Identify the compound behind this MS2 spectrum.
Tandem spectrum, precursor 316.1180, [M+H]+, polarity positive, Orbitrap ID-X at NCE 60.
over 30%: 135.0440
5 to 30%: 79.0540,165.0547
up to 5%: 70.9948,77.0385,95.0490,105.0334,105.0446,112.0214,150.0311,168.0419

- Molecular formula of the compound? C17H17NO5
- Functional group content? amide, methoxy, benzene ring
- Candidate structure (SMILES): COc1cccc(OC)c1C(=O)NCc1ccc2c(c1)OCO2
- Name: N-(1,3-benzodioxol-5-ylmethyl)-2,6-dimethoxybenzamide
